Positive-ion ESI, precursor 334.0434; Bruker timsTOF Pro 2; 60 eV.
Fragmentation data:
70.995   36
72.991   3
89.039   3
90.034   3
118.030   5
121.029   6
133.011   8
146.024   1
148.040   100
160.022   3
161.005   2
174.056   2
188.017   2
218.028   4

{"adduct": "[M+H]+", "formula": "C13H11N5O2S2", "groups": "aniline nitrogen; thioether; benzene ring; thiazole", "smiles": "Nc1nnc(SCc2csc(-c3ccc4c(c3)OCO4)n2)[nH]1"}
